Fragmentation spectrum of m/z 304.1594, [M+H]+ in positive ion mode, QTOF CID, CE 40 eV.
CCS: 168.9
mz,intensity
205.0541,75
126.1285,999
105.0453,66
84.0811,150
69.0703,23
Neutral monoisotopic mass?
303.1518
Parent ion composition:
C15H22N5S+
Give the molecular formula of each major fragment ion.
205.0541 C9H9N4S+, 126.1285 C8H16N+, 84.0811 C5H10N+
Fragment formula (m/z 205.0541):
C9H9N4S+
Neutral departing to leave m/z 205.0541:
C6H13N
Which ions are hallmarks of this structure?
84.0811 = tetrahydropyridinium (piperidine type)
Give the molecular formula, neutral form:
C15H21N5S
Ring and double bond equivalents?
8
Which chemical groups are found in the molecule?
tertiary amine, thioether, pyridine, piperidine
Molecular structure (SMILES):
CC1CCN(CCSc2n[nH]c(-c3ccccn3)n2)CC1
